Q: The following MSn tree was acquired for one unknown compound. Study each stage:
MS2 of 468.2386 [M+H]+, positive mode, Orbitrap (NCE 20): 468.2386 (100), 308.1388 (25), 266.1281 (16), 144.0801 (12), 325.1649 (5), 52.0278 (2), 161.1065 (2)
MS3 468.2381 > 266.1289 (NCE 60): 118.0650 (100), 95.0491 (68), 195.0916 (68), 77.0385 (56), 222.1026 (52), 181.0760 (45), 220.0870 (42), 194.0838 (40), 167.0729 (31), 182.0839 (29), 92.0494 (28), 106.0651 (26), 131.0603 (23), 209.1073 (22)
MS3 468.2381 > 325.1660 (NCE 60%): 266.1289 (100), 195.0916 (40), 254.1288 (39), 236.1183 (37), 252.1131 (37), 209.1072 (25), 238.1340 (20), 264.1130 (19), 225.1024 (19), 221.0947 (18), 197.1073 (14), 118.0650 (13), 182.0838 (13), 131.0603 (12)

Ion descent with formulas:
C28H30N5O2+ -(C12H14N2O)-> C16H16N3O+
C28H30N5O2+ -(C10H9N)-> C18H21N4O2+
Formula: C28H29N5O2
Name: N-[2-(1H-INDOL-3-YL)ETHYL]-3-{6-METHOXY-3,4-DIMETHYL-1-PHENYL-1H-PYRAZOLO[3,4-B]PYRIDIN-5-YL}PROPANAMIDE
Smiles: c1(C)c(CCC(=O)NCCc2c[nH]c3ccccc23)c(OC)nc2c1c(C)nn2-c1ccccc1
